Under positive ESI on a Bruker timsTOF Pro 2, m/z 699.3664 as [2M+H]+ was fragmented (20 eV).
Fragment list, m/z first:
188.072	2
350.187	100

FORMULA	C21H23N3O2
SMILES	O=C(c1ccc(N2CCCC2=O)cc1)N1CCC(c2ccccn2)CC1
NAME	1-{4-[4-(pyridin-2-yl)piperidine-1-carbonyl]phenyl}pyrrolidin-2-one
